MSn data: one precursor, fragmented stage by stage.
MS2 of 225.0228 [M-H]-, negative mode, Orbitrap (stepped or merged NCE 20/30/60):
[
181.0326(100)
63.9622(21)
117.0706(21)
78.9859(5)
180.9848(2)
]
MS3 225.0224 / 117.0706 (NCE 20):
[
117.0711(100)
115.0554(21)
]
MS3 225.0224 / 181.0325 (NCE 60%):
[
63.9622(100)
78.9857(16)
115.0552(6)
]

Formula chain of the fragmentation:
C10H9O4S-, minus CO4S gives C9H9-
C10H9O4S-, minus CO2 gives C9H9O2S-
1. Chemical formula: C10H10O4S
2. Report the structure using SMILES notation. OC(=O)C1CCS(=O)(=O)c2ccccc21
